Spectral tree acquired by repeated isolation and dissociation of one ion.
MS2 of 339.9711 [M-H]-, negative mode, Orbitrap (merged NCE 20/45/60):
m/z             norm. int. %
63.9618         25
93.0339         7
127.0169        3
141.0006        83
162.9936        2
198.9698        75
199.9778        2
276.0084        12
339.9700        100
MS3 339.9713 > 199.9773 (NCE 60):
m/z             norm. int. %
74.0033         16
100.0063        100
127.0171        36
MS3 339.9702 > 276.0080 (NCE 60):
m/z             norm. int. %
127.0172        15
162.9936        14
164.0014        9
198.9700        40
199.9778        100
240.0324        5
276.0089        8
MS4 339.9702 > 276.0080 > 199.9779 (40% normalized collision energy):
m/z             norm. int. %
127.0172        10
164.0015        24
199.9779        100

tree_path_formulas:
C13H8Cl2N3O2S- -(C6H4O2S)-> C7H4Cl2N3-
Identify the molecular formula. C13H9Cl2N3O2S. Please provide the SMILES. n1c(NS(=O)(=O)c2ccccc2)[nH]c2cc(Cl)c(Cl)cc12.
